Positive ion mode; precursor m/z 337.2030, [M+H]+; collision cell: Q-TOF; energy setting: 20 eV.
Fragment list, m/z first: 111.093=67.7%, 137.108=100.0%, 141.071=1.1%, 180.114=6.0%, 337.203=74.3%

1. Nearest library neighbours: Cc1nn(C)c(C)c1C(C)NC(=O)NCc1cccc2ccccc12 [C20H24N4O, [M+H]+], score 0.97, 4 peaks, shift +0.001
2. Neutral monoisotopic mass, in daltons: 336.1950
3. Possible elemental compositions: C20H24N4O (+2.1 ppm), C19H29ClN2O (-3.3 ppm), C12H28N6O3S (+4.1 ppm), C15H24F4N4 (+6.0 ppm); 25 CHNOPSFCl formulas within 10 ppm
4. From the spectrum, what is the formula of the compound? C20H24N4O
5. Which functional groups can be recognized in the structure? urea, benzene ring, pyrazole
6. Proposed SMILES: Cc1nn(C)c(C)c1C(C)NC(=O)NCc1ccc2ccccc2c1
